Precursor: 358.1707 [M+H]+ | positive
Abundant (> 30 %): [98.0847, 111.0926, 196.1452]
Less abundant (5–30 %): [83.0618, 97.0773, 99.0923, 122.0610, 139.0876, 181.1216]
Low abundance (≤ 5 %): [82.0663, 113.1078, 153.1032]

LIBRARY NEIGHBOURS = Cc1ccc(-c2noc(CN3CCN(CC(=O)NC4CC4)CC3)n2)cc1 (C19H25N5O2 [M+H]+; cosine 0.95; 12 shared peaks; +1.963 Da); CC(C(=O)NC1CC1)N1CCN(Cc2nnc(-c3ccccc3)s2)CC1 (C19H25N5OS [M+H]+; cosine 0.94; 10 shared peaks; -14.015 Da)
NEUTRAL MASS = 357.1623
FORMULA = C18H23N5OS
FRAGMENTS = 196.1452 C10H18N3O+; 111.0926 C6H11N2+; 98.0847 C5H10N2+
GROUPS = amide, tertiary amine, benzene ring, piperazine
SMILES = O=C(CN1CCN(Cc2nnc(-c3ccccc3)s2)CC1)NC1CC1
NAME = N-cyclopropyl-2-{4-[(5-phenyl-1,3,4-thiadiazol-2-yl)methyl]piperazin-1-yl}acetamide
INSTRUMENT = Bruker timsTOF Pro 2
COLLISION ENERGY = 40 eV
CCS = 190.9
